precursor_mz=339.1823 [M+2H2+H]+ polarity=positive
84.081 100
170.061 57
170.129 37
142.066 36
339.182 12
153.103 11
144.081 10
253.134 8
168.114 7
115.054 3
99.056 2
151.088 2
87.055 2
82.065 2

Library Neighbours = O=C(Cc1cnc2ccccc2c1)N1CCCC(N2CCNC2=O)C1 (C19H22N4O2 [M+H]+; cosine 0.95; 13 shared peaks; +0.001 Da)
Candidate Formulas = C18H23ClN2O2 (-3.2 ppm), C10H24ClFN4O5 (+5.4 ppm), C13H26ClF3N2S (-6.0 ppm); 57 CHNOPSFCl formulas within 10 ppm
Formula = C18H23ClN2O2
Fragments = 170.061 C11H8NO+; 142.066 C10H8N+; 84.081 C5H10N+
Rdbe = 8
Groups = amide, benzene ring, pyrrolidine, aryl chloride
Smiles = CCCC(=O)N1CCCC1C(=O)NC1CC1c1ccccc1Cl
Instrument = Bruker timsTOF Pro 2
Collision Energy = 40 eV
Ccs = 177.0
